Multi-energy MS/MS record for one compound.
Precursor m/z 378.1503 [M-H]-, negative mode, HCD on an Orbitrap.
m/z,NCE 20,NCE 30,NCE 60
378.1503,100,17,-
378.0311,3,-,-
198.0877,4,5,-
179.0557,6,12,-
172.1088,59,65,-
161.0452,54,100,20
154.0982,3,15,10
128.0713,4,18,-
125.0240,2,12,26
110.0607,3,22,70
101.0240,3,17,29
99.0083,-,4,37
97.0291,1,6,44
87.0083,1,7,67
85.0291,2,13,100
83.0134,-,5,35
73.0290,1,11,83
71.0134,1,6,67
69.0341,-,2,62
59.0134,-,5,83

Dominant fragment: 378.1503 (C14H24N3O9-) at low energy, 85.0291 (C4H5O2-) at high energy.
Best-fit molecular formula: C14H25N3O9
What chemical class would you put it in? Carbohydrates and carbohydrate conjugates
Which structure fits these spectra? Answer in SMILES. OC(=O)C(N)=NC1CC(N)C(OC2C(O)C(O)C(O)C(O)C2O)OC1C
So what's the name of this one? Kasuminl
